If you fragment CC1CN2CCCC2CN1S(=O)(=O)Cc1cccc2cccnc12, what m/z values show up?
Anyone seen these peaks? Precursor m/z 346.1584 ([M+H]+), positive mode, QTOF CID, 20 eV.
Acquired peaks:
strong (>30%): 142.066 206.028
medium (5-30%): 141.139 346.157
weak (<5%): 117.054 160.077
CCS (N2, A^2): 257.0
